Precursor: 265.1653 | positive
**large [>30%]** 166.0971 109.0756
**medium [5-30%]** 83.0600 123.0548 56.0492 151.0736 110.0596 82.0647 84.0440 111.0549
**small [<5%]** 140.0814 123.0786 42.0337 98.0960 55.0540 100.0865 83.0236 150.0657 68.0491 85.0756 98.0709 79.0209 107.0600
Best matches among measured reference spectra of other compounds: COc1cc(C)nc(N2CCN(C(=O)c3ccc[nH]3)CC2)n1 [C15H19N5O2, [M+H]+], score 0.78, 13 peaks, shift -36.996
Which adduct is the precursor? [M+H]+
Formulas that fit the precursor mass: C13H28OS2 (-0.5 ppm), C8H21ClN8 (+1.0 ppm), C13H20N4O2 (-2.3 ppm), C12H24O6 (+2.8 ppm)
Which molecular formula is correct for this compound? C13H20N4O2
Main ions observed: 166.0971 C8H12N3O+; 123.0548 C6H7N2O+; 109.0756 C6H9N2+; 83.0600 C4H7N2+; 56.0492 C3H6N+
Best-matching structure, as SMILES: c1(OC)cc(C)nc(N2CCNC(=O)C2CCC)n1
Instrument: Orbitrap ID-X
Which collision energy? 60% (normalized)
